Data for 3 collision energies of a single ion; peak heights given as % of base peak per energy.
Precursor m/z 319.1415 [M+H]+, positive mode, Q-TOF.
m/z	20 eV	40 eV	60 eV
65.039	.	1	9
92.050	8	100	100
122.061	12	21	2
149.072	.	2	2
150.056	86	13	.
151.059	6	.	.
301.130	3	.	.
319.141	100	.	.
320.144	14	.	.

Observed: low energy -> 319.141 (C15H19N4O4+) base peak; high energy -> 92.050 (C6H6N+) base peak.
- Which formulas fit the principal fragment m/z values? 150.056 C8H8NO2+, 122.061 C7H8NO+, 92.050 C6H6N+
- What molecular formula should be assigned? C15H18N4O4
- Structure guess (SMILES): COc1cc(C)cnc1C(=O)NC1COCC1Oc1cn[nH]c1
